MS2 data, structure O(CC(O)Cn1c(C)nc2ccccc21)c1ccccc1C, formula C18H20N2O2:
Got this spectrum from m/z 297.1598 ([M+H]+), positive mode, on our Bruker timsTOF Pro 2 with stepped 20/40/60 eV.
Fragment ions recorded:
297.161 (rel. int. 999)
175.088 (rel. int. 58)
173.108 (rel. int. 84)
146.085 (rel. int. 297)
145.077 (rel. int. 99)
133.077 (rel. int. 166)
132.068 (rel. int. 169)
131.061 (rel. int. 325)
CCS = 170.0
